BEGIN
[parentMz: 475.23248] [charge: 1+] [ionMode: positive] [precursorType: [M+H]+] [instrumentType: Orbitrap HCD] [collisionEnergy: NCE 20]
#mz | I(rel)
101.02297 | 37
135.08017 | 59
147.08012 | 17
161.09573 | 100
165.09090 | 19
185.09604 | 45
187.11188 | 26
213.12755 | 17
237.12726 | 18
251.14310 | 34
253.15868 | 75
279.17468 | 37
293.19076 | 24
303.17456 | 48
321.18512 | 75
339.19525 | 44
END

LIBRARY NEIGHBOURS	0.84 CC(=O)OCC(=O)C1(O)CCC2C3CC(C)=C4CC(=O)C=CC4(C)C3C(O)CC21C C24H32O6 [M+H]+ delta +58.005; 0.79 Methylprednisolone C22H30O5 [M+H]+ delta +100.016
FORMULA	C26H34O8
